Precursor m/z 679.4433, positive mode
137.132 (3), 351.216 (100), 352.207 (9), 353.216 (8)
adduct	[2M+Na]+
neutral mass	328.2263
formula	C19H28N4O
smiles	C1CC1(C)c1cc(C(=O)N2CC34CCCCC3(CN(C)C4)C2)[nH]n1
instrument	Bruker timsTOF Pro 2
collision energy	60 eV
ccs	284.4
